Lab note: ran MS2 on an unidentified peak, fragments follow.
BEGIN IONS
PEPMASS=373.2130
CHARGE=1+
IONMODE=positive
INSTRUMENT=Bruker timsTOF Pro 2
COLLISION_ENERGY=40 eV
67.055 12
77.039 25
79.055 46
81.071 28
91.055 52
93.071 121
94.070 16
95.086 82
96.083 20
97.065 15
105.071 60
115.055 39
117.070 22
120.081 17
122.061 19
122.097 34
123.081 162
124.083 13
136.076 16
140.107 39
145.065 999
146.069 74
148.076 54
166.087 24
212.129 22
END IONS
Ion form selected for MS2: [M+H]+
What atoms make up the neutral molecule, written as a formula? C21H28N2O4
Structure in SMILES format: CCOC1CC(NC(=O)NCc2c(C)oc3ccccc23)C12CCOCC2
Identify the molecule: 3-{3-ethoxy-7-oxaspiro[3.5]nonan-1-yl}-1-[(2-methyl-1-benzofuran-3-yl)methyl]urea
